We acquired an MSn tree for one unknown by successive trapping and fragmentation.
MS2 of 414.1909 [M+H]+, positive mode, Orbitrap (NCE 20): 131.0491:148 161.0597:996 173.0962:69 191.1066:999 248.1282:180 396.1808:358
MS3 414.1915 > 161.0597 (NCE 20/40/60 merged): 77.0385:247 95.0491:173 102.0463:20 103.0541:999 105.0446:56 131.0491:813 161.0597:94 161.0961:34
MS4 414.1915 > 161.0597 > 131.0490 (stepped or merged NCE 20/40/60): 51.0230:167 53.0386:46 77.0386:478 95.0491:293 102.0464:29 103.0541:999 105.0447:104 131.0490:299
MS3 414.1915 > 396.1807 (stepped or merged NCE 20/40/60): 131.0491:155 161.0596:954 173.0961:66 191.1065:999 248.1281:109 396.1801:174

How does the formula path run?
C23H28NO6+ -(C13H19NO4)-> C10H9O2+ -(CH2O)-> C9H7O+
C23H28NO6+ -(H2O)-> C23H26NO5+
Elemental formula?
C23H27NO6
Connectivity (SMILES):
COc1ccccc1C1(C(=O)NCCC(O)c2ccc3c(c2)OCO3)CCOCC1
